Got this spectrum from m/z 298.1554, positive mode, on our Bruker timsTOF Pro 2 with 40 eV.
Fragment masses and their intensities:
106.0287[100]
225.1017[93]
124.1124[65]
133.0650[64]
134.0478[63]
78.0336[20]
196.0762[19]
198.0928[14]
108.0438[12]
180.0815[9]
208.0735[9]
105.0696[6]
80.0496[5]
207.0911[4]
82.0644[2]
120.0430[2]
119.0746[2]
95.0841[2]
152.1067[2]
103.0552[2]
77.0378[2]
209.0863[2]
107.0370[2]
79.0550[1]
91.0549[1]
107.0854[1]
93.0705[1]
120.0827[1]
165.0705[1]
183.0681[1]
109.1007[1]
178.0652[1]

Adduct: [M+H]+
Formula: C17H19N3O2
Smiles: CN(C)C(=O)C(Cc1ccccc1)NC(=O)c1cccnc1
Name: N,N-dimethyl-3-phenyl-2-[(pyridin-3-yl)formamido]propanamide
